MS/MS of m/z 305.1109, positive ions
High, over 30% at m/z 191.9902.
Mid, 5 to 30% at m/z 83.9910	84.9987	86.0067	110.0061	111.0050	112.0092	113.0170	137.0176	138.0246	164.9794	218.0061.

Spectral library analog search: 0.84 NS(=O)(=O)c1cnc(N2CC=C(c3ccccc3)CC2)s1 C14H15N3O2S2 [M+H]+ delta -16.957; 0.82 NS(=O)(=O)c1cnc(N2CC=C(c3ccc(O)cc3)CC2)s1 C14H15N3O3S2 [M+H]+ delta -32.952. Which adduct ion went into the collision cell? [M+H]+. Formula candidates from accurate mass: C17H18FO2P (+2.6 ppm), C11H20N4O2S2 (+2.8 ppm), C8H19ClF2N6S (-4.0 ppm), C7H18ClFN6O4 (-8.5 ppm); 46 CHNOPSFCl formulas within 10 ppm. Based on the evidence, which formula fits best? C11H20N4O2S2. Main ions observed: 218.0061 C6H8N3O2S2+, 191.9902 C4H6N3O2S2+, 164.9794 C3H5N2O2S2+, 137.0176 C6H5N2S+, 113.0170 C4H5N2S+, 112.0092 C4H4N2S+, 86.0067 C3H4NS+, 84.9987 C3H3NS+. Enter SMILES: CC(C)NC1CCN(c2ncc(S(N)(=O)=O)s2)CC1. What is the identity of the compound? 2-{4-[(propan-2-yl)amino]piperidin-1-yl}-1,3-thiazole-5-sulfonamide. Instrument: Bruker timsTOF Pro 2. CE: 60 eV.
